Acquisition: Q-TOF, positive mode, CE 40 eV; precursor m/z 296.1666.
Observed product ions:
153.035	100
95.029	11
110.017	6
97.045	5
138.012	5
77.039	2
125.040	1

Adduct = [M+H]+
Formula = C16H22FNO3
Smiles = CCC(NC(=O)c1cc(F)ccc1OC)C1CCOCC1
